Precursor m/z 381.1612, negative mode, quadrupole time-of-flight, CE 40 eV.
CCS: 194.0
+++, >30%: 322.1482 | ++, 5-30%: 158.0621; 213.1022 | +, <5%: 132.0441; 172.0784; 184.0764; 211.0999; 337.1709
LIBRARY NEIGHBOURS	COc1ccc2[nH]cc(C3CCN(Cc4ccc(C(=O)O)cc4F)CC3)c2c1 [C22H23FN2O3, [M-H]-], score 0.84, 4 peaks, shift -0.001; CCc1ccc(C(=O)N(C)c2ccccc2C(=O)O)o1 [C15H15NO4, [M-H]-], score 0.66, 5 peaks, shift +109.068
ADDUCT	[M-H]-
NEUTRAL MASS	382.1693
CANDIDATE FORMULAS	C22H23FN2O3 (-2.1 ppm), C20H23ClN6 (+3.2 ppm), C14H28ClFN6OS (-8.7 ppm), C30H22 (-9.6 ppm), C17H31FO4S2 (+9.7 ppm); 89 CHNOPSFCl formulas within 10 ppm
FORMULA	C22H23FN2O3
FRAGMENTS	213.1022 C13H13N2O-, 184.0764 C12H10NO-
SMILES	OC(=O)C(c1ccc(F)cc1)N1CCC(c2c[nH]c3ccc(OC)cc23)CC1
